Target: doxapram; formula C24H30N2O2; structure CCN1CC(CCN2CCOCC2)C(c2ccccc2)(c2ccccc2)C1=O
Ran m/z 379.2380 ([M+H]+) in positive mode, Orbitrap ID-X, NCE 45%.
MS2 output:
Large, 30-100%: [91.054 97.089 129.070 143.086 167.086]
Medium, 5-30%: [58.065 82.065 96.081 117.070 264.175 292.170]
Small, 0-5%: [100.076 105.070 128.062 157.065 195.081]
